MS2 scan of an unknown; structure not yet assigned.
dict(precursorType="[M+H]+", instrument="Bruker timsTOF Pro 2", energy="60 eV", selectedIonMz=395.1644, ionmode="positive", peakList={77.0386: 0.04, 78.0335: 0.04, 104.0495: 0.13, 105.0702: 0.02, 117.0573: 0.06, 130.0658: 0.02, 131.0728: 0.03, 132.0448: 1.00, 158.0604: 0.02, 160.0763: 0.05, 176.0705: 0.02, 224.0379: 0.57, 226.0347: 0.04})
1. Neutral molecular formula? C19H26N2O5S
2. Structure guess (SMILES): CC1CN(C(=O)c2ccc(N3CCCS3(=O)=O)cc2)CC2(CCOCC2)O1
